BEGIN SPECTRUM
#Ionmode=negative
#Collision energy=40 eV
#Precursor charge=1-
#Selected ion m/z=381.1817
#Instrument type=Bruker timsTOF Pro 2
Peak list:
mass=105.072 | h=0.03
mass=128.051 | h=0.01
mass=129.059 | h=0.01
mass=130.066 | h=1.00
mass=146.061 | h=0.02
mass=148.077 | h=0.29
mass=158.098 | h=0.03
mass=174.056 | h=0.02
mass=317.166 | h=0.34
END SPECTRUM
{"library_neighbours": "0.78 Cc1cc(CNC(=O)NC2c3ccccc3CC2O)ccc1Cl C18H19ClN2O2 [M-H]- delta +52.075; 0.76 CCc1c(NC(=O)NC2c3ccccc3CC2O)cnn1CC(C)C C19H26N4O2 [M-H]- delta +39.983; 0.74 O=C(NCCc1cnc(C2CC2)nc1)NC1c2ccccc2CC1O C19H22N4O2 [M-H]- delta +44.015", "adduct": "[M+HCOO]-", "neutral_mass": "336.1838", "formula": "C21H24N2O2", "name": "3-[(1S,2R)-2-hydroxy-2,3-dihydro-1H-inden-1-yl]-1-[(1R)-7-methyl-1,2,3,4-tetrahydronaphthalen-1-yl]urea", "smiles": "Cc1ccc2c(c1)C(NC(=O)NC1c3ccccc3CC1O)CCC2"}
